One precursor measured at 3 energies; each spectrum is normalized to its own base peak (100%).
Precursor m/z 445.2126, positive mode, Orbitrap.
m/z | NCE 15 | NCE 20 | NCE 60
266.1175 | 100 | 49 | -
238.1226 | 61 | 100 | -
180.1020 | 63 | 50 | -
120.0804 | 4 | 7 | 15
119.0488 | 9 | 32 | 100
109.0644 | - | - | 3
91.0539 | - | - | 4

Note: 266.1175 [C17H16NO2+] is the top peak at low CE, replaced by 119.0488 [C8H7O+] once the energy is high.
1. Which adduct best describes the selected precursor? [M+H]+
2. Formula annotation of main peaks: 266.1175 C17H16NO2+, 238.1226 C16H16NO+, 180.1020 C10H14NO2+, 120.0804 C8H10N+, 119.0488 C8H7O+
3. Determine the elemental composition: C27H28N2O4
4. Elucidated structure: c1ccccc1CC(NC(=O)c1ccc(C)cc1)C(=O)NC(Cc1ccccc1)C(=O)OC
